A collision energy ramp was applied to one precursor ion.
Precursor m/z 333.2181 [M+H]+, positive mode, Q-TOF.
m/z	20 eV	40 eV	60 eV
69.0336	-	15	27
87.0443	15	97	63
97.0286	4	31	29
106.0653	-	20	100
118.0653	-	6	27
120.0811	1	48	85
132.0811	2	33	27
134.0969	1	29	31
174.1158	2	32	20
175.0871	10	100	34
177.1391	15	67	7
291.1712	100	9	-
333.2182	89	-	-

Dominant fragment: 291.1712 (C16H23N2O3+) at low energy, 106.0653 (C7H8N+) at high energy.
Formula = C19H28N2O3
Smiles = CC(C)OC1(C(=O)N2CCCN(c3ccccc3)CC2)CCOC1
Name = 1-phenyl-4-[3-(propan-2-yloxy)oxolane-3-carbonyl]-1,4-diazepane
